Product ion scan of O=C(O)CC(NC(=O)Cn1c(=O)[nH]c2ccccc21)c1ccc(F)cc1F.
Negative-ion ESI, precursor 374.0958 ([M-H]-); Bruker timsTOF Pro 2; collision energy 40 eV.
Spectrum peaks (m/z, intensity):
peak_mz;Int.;Ion
117.0459;0.03;C7H5N2-
132.0324;0.05;
133.0402;0.03;C7H5N2O-
137.0411;0.32;C8H6FO-
138.0353;0.03;
145.0407;1.00;C8H5N2O-
147.0565;0.24;C8H7N2O-
173.0359;0.34;C9H5N2O2-
190.0626;0.27;C9H8N3O2-
